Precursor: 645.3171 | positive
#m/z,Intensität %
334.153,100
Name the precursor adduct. [2M+Na]+. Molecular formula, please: C18H21N3O2. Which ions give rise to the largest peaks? 334.153 C18H21N3NaO2+. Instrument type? Bruker timsTOF Pro 2. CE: 40 eV. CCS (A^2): 270.5.
